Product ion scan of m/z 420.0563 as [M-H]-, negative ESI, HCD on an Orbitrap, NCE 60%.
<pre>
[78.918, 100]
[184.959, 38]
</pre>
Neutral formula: C18H20BrN3O4. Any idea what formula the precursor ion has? C18H19BrN3O4-. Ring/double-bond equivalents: 10. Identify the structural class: Benzenoids > Phenol ethers. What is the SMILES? CC(CC(=O)NCc1ccco1)=NNC(=O)COc1ccc(C)cc1Br.
